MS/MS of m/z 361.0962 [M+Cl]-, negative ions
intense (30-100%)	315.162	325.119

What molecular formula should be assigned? C18H18N2O4. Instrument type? Orbitrap ID-X. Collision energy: NCE 20.
